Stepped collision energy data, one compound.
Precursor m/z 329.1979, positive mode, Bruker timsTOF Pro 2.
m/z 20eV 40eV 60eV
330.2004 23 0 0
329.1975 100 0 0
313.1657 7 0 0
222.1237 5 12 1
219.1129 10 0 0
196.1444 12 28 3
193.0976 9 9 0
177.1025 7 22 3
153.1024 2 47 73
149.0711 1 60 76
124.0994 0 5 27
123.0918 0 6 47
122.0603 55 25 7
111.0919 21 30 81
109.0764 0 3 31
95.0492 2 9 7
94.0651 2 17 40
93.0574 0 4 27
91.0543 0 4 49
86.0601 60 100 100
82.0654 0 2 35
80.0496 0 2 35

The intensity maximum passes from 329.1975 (C18H25N4O2+) at low energy to 86.0601 (C4H8NO+) at high energy.
{"adduct": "[M+H]+", "formula": "C18H24N4O2", "smiles": "Cc1cccc(NC(=O)N2CCOCC2c2c(C)nn(C)c2C)c1", "name": "N-(3-methylphenyl)-3-(1,3,5-trimethyl-1H-pyrazol-4-yl)morpholine-4-carboxamide"}
